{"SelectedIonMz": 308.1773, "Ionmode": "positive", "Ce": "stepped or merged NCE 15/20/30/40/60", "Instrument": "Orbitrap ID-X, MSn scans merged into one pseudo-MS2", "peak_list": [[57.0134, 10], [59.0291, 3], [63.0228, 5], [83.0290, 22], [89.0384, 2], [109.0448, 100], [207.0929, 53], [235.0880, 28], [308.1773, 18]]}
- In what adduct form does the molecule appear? [M+H]+
- Predicted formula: C16H22FN3O2
- Identify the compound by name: 2-{3-[(4-FLUOROPHENYL)METHYL]-2-OXOIMIDAZOLIDIN-1-YL}-N-(2-METHYLPROPYL)ACETAMIDE
- SMILES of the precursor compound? CC(C)CNC(=O)CN1CCN(Cc2ccc(F)cc2)C1=O
